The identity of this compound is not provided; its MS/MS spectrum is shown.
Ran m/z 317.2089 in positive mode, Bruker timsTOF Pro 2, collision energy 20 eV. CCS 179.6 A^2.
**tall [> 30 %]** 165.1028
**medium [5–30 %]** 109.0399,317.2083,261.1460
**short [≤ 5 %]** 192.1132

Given [M+H]+, one obtains M = 317.2089 - 1.0073 = 316.2016 Da.
Candidates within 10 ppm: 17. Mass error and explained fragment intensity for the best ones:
C8H26ClFN10 +0.6 ppm, 98%
C16H24N6O +1.5 ppm, 100%
C14H29N4O2P -3.8 ppm, 98%
C16H29FN2OS +10.0 ppm, 98%
In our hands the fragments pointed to C16H24N6O: +1.5 ppm, RDBE 8.
My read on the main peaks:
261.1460 C12H17N6O+, loss of butene (C4H8)
165.1028 C9H13N2O+, loss of C7H12N4
109.0399 C5H5N2O+, loss of C11H20N4
Solution: 1-(1-tert-butyl-3-methyl-1H-pyrazole-4-carbonyl)-3-(1H-1,2,3-triazol-1-yl)piperidine (C16H24N6O), SMILES Cc1nn(C(C)(C)C)cc1C(=O)N1CCCC(n2ccnn2)C1.
